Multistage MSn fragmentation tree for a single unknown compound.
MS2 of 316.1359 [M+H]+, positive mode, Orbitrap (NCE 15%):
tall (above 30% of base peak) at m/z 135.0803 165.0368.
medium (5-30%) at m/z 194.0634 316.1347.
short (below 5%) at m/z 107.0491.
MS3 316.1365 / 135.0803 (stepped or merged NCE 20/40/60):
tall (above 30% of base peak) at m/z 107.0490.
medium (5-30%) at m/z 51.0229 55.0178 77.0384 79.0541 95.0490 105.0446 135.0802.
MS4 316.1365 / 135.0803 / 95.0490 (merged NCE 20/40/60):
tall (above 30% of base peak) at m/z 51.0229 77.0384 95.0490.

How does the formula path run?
C18H22NO2S+, minus C9H11NOS gives C9H11O+, minus C3H4 gives C6H7O+
Question: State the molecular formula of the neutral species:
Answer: C18H21NO2S
Question: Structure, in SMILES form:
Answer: CCOc1ccc(CNC(=O)c2cc3c(s2)CCCC3)cc1
